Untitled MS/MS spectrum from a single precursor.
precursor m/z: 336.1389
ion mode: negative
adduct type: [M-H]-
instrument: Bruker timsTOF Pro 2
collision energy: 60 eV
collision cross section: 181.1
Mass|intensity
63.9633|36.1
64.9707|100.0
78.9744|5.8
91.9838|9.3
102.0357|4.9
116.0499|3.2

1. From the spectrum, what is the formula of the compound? C16H23N3O3S
2. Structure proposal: COCCN1CCCC1CNS(=O)(=O)Cc1cccc(C#N)c1
